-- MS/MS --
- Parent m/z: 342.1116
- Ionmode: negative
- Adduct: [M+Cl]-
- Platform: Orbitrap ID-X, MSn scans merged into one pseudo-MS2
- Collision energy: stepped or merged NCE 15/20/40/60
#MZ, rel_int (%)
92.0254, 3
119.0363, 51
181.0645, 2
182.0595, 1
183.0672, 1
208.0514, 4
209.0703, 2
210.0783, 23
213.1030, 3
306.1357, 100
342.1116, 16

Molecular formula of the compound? C17H17N5O
How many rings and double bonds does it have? 12
Functional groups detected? amide; benzene ring
Structure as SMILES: O=C(Nc1cccc(-c2ccc3nncn3n2)c1)C1CCCC1
